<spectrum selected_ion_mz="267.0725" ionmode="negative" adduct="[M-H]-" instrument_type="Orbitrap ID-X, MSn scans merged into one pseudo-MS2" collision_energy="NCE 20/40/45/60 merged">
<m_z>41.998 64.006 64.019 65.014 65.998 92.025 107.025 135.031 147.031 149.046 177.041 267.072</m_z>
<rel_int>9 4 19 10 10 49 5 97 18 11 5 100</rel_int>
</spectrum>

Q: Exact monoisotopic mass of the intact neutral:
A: 268.0808
Q: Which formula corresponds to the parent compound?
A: C10H12N4O5
Q: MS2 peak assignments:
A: 177.041 C7H5N4O2-, 147.031 C6H3N4O-
Q: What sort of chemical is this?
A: Nucleosides, nucleotides, and analogues > Pyrazolo3,4-dpyrimidine glycosides
Q: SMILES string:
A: OCC1OC(n2ncc3c(O)ncnc32)C(O)C1O
